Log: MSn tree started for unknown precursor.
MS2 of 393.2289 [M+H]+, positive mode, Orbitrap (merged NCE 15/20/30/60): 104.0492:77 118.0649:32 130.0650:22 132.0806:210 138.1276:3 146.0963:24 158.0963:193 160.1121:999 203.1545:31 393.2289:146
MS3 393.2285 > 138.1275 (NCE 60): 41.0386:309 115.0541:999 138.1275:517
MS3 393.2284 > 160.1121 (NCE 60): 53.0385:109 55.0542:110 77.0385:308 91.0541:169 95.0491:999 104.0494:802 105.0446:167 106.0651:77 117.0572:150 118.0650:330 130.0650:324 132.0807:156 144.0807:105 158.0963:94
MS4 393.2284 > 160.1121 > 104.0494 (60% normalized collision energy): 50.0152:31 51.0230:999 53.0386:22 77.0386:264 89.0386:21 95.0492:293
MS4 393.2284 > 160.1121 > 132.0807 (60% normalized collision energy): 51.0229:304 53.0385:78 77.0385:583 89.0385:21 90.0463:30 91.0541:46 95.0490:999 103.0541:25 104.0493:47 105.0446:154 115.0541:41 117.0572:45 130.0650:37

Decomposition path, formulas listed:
C23H29N4O2+ -(C12H15N3O2)-> C11H14N+ -(C4H8)-> C7H6N+
C23H29N4O2+ -(C12H15N3O2)-> C11H14N+ -(C2H4)-> C9H10N+
FORMULA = C23H28N4O2
SMILES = CCn1c(CN(C)C2CCCN(c3ccccc3)C2)nc2cc(C(=O)O)ccc21
